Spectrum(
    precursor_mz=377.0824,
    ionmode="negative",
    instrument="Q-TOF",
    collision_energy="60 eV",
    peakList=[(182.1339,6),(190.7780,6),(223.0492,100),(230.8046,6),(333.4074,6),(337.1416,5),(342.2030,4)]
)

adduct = [M-H]-
neutral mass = 378.0886
precursor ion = C17H17N2O6S-
fragments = 223.0492 C13H7N2O2-
formula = C17H18N2O6S
rdbe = 10
groups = carboxylic acid; amide; aniline nitrogen; sulfonamide; benzene ring; furan
smiles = Cc1oc(CNC(=O)c2cccc(N3CCCS3(=O)=O)c2)cc1C(=O)O
name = 5-({[3-(1,1-dioxo-1lambda6,2-thiazolidin-2-yl)phenyl]formamido}methyl)-2-methylfuran-3-carboxylic acid
